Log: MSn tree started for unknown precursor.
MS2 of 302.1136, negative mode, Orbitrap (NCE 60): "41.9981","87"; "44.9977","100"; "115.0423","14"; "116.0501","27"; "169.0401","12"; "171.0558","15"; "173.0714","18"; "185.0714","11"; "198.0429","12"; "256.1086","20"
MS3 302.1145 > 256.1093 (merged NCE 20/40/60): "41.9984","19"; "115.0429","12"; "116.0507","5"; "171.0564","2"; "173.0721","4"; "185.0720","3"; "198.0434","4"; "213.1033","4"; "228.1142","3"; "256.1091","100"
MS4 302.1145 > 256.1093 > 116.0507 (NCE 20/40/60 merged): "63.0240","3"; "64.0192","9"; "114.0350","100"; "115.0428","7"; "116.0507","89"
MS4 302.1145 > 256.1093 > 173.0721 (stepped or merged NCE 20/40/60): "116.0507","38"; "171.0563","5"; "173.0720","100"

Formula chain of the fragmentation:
C15H16N3O4- -(CH2O2)-> C14H14N3O2- -(C6H8N2O2)-> C8H6N-
C15H16N3O4- -(CH2O2)-> C14H14N3O2- -(C4H5NO)-> C10H9N2O-
1. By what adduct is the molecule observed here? [M+HCOO]-
2. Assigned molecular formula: C14H15N3O2
3. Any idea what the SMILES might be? O=C1CN(C(=O)c2ccc3cc[nH]c3c2)CCCN1
